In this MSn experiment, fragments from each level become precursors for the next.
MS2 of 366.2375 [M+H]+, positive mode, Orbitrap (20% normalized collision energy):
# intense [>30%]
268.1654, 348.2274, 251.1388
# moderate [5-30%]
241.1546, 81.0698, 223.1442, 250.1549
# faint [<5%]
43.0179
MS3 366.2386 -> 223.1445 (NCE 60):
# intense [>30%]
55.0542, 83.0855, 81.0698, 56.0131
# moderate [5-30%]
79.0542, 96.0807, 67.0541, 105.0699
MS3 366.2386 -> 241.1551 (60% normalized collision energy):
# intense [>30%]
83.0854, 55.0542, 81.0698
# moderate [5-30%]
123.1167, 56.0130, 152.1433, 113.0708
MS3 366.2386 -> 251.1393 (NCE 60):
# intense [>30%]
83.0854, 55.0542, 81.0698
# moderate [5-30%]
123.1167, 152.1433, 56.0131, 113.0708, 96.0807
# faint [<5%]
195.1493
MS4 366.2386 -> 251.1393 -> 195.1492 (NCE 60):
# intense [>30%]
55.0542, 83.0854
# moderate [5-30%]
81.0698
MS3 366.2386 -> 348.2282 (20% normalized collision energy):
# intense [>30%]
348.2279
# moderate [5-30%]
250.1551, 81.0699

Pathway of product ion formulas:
C19H32N3O4+ -(C7H13NO2)-> C12H19N2O2+
C19H32N3O4+ -(C7H11NO)-> C12H21N2O3+
C19H32N3O4+ -(C6H13NO)-> C13H19N2O3+ -(C2O2)-> C11H19N2O+
C19H32N3O4+ -(H2O)-> C19H30N3O3+
Give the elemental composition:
C19H31N3O4
Inferred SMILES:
C1CC1C(C)(CO)NC(=O)CN1C(=O)NC2(CC(C)CC(C)(C)C2)C1=O
